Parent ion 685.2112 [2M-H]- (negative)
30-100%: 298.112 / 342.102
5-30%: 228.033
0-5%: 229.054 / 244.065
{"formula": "C15H21NO6S", "precursor_ion": "C30H41N2O12S2-", "smiles": "CCOc1ccc(S(=O)(=O)N2CCC(C(=O)O)C2)cc1OCC", "instrument": "Bruker timsTOF Pro 2", "collision_energy": "stepped 20/40/60 eV", "ccs": "242.2"}
